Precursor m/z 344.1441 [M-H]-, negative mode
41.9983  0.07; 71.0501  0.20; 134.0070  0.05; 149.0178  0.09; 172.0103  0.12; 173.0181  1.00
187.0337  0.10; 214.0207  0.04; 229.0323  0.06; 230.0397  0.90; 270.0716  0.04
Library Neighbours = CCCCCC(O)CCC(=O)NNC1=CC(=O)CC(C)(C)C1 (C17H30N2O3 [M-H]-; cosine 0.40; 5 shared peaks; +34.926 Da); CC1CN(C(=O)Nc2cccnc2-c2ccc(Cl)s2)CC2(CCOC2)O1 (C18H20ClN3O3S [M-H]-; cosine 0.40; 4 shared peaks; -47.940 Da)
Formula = C18H23N3O2S
Fragments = 270.0716 C14H12N3OS-; 230.0397 C11H8N3OS-; 214.0207 C11H6N2OS-; 187.0337 C10H7N2S-; 173.0181 C9H5N2S-; 172.0103 C9H4N2S-; 134.0070 C7H4NS-; 71.0501 C4H7O-
Smiles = C1C(=O)C(c2nc3ccccc3s2)=C(N)N1CCCOCCCC
Name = (Chimeric precursor selection)
Instrument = Orbitrap ID-X
Collision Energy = NCE 60
